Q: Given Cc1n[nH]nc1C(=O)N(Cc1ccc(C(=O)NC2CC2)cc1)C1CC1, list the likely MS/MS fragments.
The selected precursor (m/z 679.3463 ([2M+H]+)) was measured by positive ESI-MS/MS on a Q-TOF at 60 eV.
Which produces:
129.0708,"85.7" / 146.1039,"11.4" / 174.0924,"100.0" / 243.1135,"11.1" / 283.1184,"23.0"
